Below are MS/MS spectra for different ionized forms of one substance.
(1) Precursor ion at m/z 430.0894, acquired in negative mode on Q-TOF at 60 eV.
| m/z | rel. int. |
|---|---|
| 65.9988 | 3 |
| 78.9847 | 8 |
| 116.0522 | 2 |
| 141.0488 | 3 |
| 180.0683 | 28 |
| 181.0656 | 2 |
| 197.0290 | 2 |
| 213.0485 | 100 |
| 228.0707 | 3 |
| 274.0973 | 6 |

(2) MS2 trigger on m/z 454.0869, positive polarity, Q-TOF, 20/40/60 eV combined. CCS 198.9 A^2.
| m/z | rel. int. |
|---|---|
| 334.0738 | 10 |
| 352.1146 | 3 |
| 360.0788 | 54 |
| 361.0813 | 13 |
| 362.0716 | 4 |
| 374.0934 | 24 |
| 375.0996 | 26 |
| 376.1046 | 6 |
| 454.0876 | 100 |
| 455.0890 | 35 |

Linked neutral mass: 431.0967 from 430.0894 as [M-H]-; 431.0977 from 454.0869 as [M+Na]+
Predicted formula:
C20H21N3O4S2
Can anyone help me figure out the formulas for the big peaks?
from the [M+Na]+ precursor, 374.0934 C19H17N3NaO2S+, 360.0788 C18H15N3NaO2S+, 352.1146 C19H18N3O2S+
Candidate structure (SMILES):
CC1Cc2cc(-c3csc(CC(=O)NCc4ccco4)n3)ccc2N1S(C)(=O)=O
